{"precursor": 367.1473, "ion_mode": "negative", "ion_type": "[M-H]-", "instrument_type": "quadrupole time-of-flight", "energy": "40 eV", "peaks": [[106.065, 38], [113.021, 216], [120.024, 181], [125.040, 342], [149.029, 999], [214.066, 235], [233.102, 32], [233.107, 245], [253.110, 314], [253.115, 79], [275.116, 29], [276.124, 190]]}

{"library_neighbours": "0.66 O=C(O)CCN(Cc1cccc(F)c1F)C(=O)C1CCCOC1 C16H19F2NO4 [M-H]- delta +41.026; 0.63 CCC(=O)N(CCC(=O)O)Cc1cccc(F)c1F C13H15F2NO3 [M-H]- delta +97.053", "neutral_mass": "368.1548", "formula": "C18H22F2N2O4", "rdbe": "8", "smiles": "CC(=O)N1CCC(C(=O)N(CCC(=O)O)Cc2cccc(F)c2F)CC1"}
